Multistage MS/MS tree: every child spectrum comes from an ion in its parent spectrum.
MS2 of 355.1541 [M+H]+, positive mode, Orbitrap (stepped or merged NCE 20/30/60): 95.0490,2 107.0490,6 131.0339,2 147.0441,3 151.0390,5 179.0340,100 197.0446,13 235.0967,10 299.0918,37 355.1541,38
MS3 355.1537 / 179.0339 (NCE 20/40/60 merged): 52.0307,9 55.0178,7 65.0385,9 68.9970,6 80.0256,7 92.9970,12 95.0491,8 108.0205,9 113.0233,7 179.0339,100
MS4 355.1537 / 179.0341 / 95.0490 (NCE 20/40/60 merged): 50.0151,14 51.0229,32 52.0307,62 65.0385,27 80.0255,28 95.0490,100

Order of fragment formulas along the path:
C21H23O5+, minus C12H16O gives C9H7O4+, minus C3O3 gives C6H7O+
FORMULA	C21H22O5
CLASS	Flavans
SMILES	COc1cc(O)c(CC=C(C)C)c2c1C(=O)CC(c1ccc(O)cc1)O2
NAME	Isoxanthohumol(Sophora)
MAIN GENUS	Humulus
